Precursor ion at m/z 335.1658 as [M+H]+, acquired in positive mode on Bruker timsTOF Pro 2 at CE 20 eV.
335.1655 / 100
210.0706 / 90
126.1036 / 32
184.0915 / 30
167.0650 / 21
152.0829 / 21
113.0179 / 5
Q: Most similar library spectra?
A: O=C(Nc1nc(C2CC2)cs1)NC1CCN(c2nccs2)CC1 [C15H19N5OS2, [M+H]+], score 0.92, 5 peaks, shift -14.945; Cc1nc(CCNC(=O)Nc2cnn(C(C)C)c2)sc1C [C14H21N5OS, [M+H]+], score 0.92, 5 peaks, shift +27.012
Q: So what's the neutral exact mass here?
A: 334.1576
Q: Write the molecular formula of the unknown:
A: C15H22N6OS
Q: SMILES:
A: n1(C)cc(NC(=O)NC2CCN(c3nccs3)CC2)c(CC)n1
